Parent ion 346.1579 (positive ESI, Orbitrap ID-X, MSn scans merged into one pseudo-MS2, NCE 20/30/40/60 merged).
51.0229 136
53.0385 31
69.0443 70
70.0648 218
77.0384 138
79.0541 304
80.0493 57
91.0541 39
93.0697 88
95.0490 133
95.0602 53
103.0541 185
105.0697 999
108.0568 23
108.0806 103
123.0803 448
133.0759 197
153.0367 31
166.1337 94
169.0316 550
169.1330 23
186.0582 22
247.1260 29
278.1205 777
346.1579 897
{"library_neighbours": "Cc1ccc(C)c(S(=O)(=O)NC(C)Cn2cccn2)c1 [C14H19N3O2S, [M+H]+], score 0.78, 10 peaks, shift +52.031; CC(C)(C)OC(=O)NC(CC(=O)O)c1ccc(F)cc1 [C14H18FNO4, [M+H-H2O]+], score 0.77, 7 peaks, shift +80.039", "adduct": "[M+H]+", "formula": "C18H23N3O2S", "fragments": "278.1205 C15H20NO2S+, 169.0316 C8H9O2S+, 105.0697 C8H9+, 79.0541 C6H7+, 70.0648 C4H8N+", "smiles": "Cc1ccc(S(=O)(=O)N2C3CCC2CC(n2ccnc2)C3)c(C)c1"}
